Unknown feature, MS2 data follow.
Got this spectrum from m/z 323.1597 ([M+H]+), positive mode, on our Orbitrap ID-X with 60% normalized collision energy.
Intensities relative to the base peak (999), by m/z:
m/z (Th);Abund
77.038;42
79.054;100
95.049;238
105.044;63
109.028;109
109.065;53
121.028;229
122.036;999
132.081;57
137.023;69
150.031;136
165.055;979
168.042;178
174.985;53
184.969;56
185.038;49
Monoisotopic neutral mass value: 322.1529. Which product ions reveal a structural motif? 77.038 = phenyl. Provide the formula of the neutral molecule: C16H22N2O5. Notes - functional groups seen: carboxylic acid, amide, methoxy, tertiary amine, benzene ring, piperazine. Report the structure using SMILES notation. COc1cccc(C(=O)N2CCN(C(C)C(=O)O)CC2)c1OC.
